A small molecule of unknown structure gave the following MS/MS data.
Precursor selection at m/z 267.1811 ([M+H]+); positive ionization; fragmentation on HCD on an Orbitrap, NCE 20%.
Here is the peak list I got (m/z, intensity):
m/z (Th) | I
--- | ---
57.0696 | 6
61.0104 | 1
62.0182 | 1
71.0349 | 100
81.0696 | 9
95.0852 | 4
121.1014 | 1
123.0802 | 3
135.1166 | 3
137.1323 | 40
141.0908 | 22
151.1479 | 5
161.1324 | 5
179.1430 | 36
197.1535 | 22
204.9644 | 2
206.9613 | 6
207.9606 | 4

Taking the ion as [M+H]+, the neutral mass is 267.1811 - 1.0073 = 266.1738 Da.
Note: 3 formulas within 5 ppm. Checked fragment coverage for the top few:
C8H23ClN8 +1.5 ppm, 2%
C13H22N4O2 -1.7 ppm, 95%
C12H26O6 +3.3 ppm, 2%
The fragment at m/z 71.0349 argues against C12H26O6, since only C13H22N4O2 gives a fit, namely CH3N4+.
Highest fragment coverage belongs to C13H22N4O2, which deviates by -1.7 ppm and has RDBE 5.
Top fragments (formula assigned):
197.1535 C12H21O2+, loss of CH2N4
179.1430 C12H19O+, loss of CH4N4O
161.1324 C12H17+, loss of CH6N4O2
151.1479 C11H19+, loss of C2H4N4O2
141.0908 C8H13O2+, loss of C5H10N4
137.1323 C10H17+, loss of C3H6N4O2
81.0696 C6H9+, loss of C7H14N4O2
71.0349 CH3N4+, loss of C12H20O2
57.0696 C4H9+, loss of C9H14N4O2; butyl cation
Substructures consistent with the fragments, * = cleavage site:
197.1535 *C1(CC(=O)O)CCC(C(C)(C)C)CC1
179.1430 *C(=O)CC1(*)CCC(C(C)(C)C)CC1
151.1479 *CC1(*)CCC(C(C)(C)C)CC1
141.0908 *C1CCC(*)(CC(=O)O)CC1
Conclusion: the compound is CC(C)(C)C1CCC(CC(=O)O)(n2cnnn2)CC1, formula C13H22N4O2.
